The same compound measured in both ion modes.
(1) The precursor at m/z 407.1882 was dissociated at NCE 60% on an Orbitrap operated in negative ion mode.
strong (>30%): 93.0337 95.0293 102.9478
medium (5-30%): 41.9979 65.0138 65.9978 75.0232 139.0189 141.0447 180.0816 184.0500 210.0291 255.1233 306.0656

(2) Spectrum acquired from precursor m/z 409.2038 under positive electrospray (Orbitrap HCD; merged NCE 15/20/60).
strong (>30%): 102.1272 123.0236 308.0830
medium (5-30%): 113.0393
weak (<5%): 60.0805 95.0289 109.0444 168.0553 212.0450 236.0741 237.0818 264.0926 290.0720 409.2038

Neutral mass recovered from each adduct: 408.1955 from 407.1882 as [M-H]-; 408.1965 from 409.2038 as [M+H]+.
1. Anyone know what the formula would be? C23H25FN4O2
2. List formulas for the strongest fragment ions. from the [M+H]+ precursor, 308.0830 C17H11FN3O2+, 264.0926 C16H11FN3+, 123.0236 C7H4FO+, 102.1272 C6H16N+
3. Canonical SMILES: CCCN(CCC)C(=O)c1cnn(-c2ccccc2)c1NC(=O)c1cccc(F)c1
4. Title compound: 5-{[(3-fluorophenyl)carbonyl]amino}-1-phenyl-N,N-dipropyl-1H-pyrazole-4-carboxamide
